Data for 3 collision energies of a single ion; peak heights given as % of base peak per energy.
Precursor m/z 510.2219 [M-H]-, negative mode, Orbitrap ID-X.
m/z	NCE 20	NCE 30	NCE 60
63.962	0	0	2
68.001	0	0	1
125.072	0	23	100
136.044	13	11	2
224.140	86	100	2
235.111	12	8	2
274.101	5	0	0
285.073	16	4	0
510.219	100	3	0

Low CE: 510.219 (C23H36N5O4S2-) most intense. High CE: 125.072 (C6H9N2O-) most intense.
1. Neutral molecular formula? C23H37N5O4S2
2. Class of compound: Benzene and substituted derivatives
3. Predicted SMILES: CCNCCS(=O)(=O)NCC1(c2ccccc2)SC(NC(=O)C(C)(C)C)=NN1C(=O)C(C)(C)C
4. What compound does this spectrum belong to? Litronesib
